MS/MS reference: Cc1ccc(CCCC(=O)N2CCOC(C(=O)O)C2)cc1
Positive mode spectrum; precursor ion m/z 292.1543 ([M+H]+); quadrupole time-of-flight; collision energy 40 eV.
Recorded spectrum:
mass       height
79.055     22
86.060     307
103.054    30
105.070    999
119.086    131
127.055    21
128.063    164
131.086    37
132.066    102
133.102    60
143.086    269
161.097    213
